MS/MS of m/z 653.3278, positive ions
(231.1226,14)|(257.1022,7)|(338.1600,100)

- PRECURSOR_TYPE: [2M+Na]+
- So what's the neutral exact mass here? 315.1695
- Empirical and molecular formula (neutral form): C16H21N5O2
- Top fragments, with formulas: 257.1022 C13H13N4O2+; 231.1226 C10H16N4NaO+
- Rings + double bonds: 9
- Propose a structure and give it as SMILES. O1C(CNC(=O)c2[nH]ccc2C)CCC1c1nc(C2CC2)n[nH]1
- Instrument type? Bruker timsTOF Pro 2
- Energy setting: stepped 20/40/60 eV
- Collision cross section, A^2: 239.8
